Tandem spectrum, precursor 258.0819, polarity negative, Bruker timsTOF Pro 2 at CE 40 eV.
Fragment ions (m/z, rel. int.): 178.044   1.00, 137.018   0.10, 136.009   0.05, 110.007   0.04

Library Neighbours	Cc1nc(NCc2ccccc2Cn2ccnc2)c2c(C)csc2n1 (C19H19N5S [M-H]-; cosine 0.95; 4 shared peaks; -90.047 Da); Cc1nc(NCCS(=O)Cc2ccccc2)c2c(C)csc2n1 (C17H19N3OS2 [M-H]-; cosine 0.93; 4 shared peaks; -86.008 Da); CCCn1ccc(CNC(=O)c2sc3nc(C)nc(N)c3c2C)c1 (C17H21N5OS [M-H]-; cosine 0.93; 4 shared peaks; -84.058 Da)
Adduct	[M-H]-
Candidate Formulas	C12H13N5S (0.0 ppm), C8H18FNO5S (+0.8 ppm), C10H15FN3O2P (+2.3 ppm), C12H10FN5O (+8.6 ppm); 22 CHNOPSFCl formulas within 10 ppm
Formula	C12H13N5S
Fragments	178.044 C8H8N3S-
Smiles	Cc1nc(NCc2ncc[nH]2)c2c(C)csc2n1
